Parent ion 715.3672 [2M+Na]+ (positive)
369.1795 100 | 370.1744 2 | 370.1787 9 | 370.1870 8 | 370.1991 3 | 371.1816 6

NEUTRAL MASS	346.1893
FORMULA	C19H26N2O4
PRECURSOR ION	C38H52N4NaO8+
RDBE	8
INSTRUMENT	Bruker timsTOF Pro 2
COLLISION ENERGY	60 eV
CCS	277.9
